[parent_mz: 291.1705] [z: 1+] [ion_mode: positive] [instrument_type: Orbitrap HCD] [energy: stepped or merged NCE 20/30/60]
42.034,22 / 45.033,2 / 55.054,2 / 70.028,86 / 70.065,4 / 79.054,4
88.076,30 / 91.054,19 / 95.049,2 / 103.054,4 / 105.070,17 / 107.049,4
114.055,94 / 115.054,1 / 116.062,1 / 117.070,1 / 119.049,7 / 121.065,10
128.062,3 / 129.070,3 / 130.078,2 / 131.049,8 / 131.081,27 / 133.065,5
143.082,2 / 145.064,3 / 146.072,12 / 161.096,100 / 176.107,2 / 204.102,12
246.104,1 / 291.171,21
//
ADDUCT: [M+H]+
PRECURSOR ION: C16H23N2O3+
FORMULA: C16H22N2O3
RDBE: 7
GROUPS: methoxy; urea; benzene ring; morpholine
SMILES: C1(CNC(=O)N2CCOCC2)(c2ccccc2OC)CC1
